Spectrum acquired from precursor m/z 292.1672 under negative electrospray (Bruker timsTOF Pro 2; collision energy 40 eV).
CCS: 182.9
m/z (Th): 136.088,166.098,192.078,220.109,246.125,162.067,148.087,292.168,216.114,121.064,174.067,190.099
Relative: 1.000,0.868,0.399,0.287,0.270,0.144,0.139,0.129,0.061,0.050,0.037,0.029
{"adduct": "[M-H]-", "neutral_mass": "293.1739", "formula": "C15H23N3O3", "groups": "amide; pyrazole", "smiles": "CCOC1CC(C(=O)Nc2cc(C3CCOCC3)[nH]n2)C1", "name": "3-ethoxy-N-[5-(oxan-4-yl)-1H-pyrazol-3-yl]cyclobutane-1-carboxamide"}
